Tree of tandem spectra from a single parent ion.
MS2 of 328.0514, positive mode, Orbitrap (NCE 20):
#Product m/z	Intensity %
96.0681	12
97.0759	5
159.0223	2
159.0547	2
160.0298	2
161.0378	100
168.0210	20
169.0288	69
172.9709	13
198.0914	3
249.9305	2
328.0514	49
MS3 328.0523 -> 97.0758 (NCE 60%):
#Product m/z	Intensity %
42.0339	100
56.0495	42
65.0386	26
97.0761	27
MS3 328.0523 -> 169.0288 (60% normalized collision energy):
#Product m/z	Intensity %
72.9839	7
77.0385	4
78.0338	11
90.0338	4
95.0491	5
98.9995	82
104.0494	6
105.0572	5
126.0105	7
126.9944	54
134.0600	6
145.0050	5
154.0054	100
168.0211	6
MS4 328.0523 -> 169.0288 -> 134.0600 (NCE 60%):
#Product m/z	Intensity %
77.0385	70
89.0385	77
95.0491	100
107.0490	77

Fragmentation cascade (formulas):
C13H15ClN3O3S+ -(C8H6ClNO3S)-> C5H9N2+
Q: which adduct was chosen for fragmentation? [M+H]+. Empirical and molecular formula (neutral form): C13H14ClN3O3S. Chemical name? 6-chloro-4-[(3,5-dimethyl-1H-pyrazol-4-yl)sulfonyl]-3,4-dihydro-2H-1,4-benzoxazine. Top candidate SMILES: Cc1n[nH]c(C)c1S(=O)(=O)N1CCOc2ccc(Cl)cc21.
